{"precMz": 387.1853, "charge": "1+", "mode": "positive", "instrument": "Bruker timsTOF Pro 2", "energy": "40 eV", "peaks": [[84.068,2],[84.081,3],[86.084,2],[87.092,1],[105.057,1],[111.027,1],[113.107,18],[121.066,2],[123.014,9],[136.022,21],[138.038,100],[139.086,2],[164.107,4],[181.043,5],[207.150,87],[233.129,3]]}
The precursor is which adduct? [M+H]+. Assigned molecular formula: C20H26N4O2S. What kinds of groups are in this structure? tertiary amine, urea, benzene ring, piperazine, thiazole. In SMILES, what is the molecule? O=C(NC(c1nccs1)C1CC1)N1CCN(CCOc2ccccc2)CC1.
